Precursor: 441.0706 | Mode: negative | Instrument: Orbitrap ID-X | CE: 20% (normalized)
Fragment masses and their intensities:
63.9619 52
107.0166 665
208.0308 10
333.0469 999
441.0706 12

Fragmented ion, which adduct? [M-H]-. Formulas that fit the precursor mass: C15H13F3N8O3S (-1.1 ppm), C12H26Cl2FN4O4PS (+1.2 ppm), C19H23ClN2O4S2 (-2.0 ppm), C16H22F3N2O3PS2 (+3.9 ppm), C16H24Cl2F4O3S (+4.4 ppm); 177 CHNOPSFCl formulas within 5 ppm. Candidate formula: C19H23ClN2O4S2. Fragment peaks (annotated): 333.0469 C16H14ClN2O2S-, 107.0166 C3H7O2S-, 63.9619 O2S-. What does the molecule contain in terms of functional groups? aniline nitrogen; sulfonamide; benzene ring; aryl chloride. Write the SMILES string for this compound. CCCS(=O)(=O)N1CCCc2cc(NS(=O)(=O)Cc3ccccc3Cl)ccc21.
